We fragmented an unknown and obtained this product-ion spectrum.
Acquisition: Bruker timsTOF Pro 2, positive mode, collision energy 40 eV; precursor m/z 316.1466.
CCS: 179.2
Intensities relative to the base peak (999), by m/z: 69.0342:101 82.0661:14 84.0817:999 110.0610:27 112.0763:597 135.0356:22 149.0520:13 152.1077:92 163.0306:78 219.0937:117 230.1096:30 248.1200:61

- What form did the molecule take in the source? [M+H]+
- Which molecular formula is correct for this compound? C17H18FN3O2
- Identify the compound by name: N-(3-cyano-4-fluorophenyl)-1-cyclopropanecarbonylpiperidine-3-carboxamide
- Putative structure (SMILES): N#Cc1cc(NC(=O)C2CCCN(C(=O)C3CC3)C2)ccc1F
